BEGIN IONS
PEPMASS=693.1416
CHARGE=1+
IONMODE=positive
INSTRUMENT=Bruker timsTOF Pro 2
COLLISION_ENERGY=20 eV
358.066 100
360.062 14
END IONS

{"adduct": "[2M+Na]+", "neutral_mass": "335.0762", "formula": "C15H17N3O2S2"}
